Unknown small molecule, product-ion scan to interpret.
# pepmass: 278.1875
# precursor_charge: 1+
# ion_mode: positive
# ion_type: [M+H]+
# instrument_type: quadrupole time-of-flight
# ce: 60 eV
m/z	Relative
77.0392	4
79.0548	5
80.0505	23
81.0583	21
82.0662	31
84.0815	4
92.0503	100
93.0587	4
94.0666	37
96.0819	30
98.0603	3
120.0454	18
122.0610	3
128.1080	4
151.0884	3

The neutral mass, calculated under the [M+H]+ assumption, is 278.1875 - 1.0073 = 277.1802 Da.
Formula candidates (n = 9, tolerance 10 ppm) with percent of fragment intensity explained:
C12H24FN3O3 +0.2 ppm, 45%
C8H23N9S +1.8 ppm, 39%
C15H23N3O2 +4.3 ppm, 85%
C10H21F2N7 -8.8 ppm, 39%
C8H20FN9O +9.9 ppm, 55%
Selected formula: C15H23N3O2 (error +4.3 ppm, RDBE 6).
Top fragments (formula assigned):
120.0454 C7H6NO+, loss of C8H18N2O
96.0819 C6H10N+, loss of C9H14N2O2
94.0666 C6H8N+, loss of C9H16N2O2
92.0503 C6H6N+, loss of C9H18N2O2
82.0662 C5H8N+, loss of C10H16N2O2
81.0583 C5H7N+, loss of C10H17N2O2
80.0505 C5H6N+, loss of C10H18N2O2
The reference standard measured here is N-{[(2S,4S)-4-methoxy-1-methylpyrrolidin-2-yl]methyl}-N,5-dimethylpyridine-3-carboxamide, C15H23N3O2, COC1CC(CN(C)C(=O)c2cncc(C)c2)N(C)C1.
